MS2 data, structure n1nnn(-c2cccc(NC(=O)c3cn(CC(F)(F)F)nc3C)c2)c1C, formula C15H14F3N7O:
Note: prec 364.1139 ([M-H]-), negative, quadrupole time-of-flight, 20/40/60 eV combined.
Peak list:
104.0383:2 143.0423:2[C6H5F2N2-] 144.0561:2[C8H6N3-] 145.0644:7 158.0361:5 163.0487:10[C6H6F3N2-] 170.0710:2[C10H8N3-] 172.0519:50 194.0597:2 237.0663:3 255.0701:3 295.0814:3 296.0964:17 316.1027:27 320.0773:10 321.0926:8 336.1094:13 364.1141:100[C15H13F3N7O-]
CCS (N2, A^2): 186.5
